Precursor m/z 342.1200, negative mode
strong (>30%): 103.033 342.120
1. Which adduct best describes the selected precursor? [M-H]-
2. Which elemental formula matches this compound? C16H25NO3S2
3. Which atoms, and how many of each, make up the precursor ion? C16H24NO3S2-
4. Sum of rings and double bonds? 5
5. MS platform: Orbitrap ID-X
6. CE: NCE 30%
